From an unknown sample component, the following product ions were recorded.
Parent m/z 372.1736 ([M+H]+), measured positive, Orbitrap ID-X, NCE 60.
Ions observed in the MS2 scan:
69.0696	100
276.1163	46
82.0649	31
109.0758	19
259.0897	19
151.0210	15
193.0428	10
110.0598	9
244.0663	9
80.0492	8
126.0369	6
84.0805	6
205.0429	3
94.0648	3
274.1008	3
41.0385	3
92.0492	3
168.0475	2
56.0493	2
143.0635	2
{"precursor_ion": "C20H26N3O2S+", "diagnostic_ions": "84.0805 = tetrahydropyridinium (piperidine type)", "formula": "C20H25N3O2S", "rdbe": "10", "groups": "amide, methoxy, benzene ring, piperidine", "smiles": "COc1ccccc1-c1nnc(C2CCN(C(=O)C3CCCC3)CC2)s1"}
